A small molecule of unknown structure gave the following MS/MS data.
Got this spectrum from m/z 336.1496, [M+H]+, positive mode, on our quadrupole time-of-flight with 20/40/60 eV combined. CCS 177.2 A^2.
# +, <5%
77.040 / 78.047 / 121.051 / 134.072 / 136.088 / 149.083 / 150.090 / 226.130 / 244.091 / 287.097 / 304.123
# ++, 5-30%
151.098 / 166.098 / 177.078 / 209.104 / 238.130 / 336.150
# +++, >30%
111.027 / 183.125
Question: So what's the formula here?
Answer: C15H21N5O2S
Question: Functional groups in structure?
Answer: methoxy, urea, thiophene
Question: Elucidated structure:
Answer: COCc1nc2n(n1)CCCC2NC(=O)NCc1sccc1C
